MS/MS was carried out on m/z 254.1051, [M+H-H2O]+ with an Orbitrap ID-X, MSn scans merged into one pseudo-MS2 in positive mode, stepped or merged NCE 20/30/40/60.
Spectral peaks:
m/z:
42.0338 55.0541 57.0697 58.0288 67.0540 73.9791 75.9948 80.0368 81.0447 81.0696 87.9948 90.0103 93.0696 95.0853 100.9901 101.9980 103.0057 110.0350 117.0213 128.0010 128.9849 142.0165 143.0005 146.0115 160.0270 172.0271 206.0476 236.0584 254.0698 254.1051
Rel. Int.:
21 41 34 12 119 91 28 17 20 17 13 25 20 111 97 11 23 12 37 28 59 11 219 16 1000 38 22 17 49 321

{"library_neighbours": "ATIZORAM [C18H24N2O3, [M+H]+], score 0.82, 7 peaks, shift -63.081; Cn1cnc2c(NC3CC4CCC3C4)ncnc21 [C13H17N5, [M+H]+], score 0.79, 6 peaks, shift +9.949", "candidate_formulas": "C10H14FN5O3 (+1.2 ppm), C12H18ClN3O2 (-1.4 ppm), C7H19Cl2N7 (+1.8 ppm), C10H22FNO2S2 (+2.9 ppm), C7H15F2N5O4 (-3.0 ppm); 9 CHNOPSFCl formulas within 5 ppm", "formula": "C12H18ClN3O2", "smiles": "c1nc(OC)nc(NCC2(O)CCCCC2)c1Cl"}
